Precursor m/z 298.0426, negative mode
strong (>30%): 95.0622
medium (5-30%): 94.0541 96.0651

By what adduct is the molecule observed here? [M-H]-
Mass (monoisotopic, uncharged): 299.0495
Q: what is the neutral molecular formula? C12H14ClN3O2S
Translate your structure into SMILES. Cc1n[nH]c(C)c1S(=O)(=O)Nc1cccc(Cl)c1C
Instrument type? Bruker timsTOF Pro 2
Which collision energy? 60 eV
Collision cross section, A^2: 163.4
